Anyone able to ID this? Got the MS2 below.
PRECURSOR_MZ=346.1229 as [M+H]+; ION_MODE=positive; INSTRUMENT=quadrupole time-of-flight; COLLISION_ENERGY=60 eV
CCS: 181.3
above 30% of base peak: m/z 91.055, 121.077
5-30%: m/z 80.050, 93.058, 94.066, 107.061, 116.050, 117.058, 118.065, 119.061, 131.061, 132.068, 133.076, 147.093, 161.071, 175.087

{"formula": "C17H19N3O3S", "smiles": "c1cncc(C2C(NS(=O)(=O)c3ccccc3C)CC(=O)N2C)c1"}
